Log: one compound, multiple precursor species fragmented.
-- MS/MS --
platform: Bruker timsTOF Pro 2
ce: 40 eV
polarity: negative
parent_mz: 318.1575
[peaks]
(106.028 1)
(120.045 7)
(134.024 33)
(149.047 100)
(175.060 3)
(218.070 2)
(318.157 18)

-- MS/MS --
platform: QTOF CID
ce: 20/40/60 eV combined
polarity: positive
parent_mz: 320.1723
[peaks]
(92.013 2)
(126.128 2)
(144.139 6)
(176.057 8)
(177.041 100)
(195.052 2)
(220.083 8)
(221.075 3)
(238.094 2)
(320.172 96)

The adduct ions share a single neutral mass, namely 319.1648 from 318.1575 as [M-H]-, 319.1650 from 320.1723 as [M+H]+.
{"formula": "C15H21N5O3", "fragments": "from the [M+H]+ precursor, 220.083 C9H10N5O2+; 177.041 C7H5N4O2+; 176.057 C7H6N5O+; 144.139 C8H18NO+", "smiles": "C1CN(C(=O)c2n[nH]c3c(=O)n(C)cnc23)CC(C(C)C)CO1"}
